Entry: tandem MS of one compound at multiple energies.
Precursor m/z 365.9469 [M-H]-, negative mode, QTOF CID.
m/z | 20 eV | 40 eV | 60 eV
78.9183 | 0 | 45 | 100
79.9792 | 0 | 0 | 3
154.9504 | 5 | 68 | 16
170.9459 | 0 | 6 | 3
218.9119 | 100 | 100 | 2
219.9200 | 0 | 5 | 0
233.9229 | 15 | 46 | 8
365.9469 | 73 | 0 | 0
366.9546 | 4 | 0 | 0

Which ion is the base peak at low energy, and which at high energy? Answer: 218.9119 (C6H4BrO2S-) and 78.9183 (Br-), respectively.
Formula: C11H14BrNO4S2
Smiles: CSCCC(NS(=O)(=O)c1ccc(Br)cc1)C(=O)O
Name: 2-(4-bromobenzenesulfonamido)-4-(methylsulfanyl)butanoic acid
